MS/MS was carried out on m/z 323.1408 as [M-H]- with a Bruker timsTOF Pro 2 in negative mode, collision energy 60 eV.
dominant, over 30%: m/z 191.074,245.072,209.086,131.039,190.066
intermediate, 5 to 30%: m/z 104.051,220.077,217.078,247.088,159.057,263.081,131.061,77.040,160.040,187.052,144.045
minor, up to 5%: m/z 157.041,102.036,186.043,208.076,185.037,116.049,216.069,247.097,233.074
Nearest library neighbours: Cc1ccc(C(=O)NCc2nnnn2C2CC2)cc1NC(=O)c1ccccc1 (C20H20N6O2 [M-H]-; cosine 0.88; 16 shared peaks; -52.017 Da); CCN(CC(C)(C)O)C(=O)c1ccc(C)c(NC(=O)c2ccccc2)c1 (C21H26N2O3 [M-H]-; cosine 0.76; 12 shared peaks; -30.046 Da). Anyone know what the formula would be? C19H20N2O3. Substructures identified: amide, methoxy, benzene ring. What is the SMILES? COC1CN(C(=O)c2ccc(C)c(NC(=O)c3ccccc3)c2)C1.
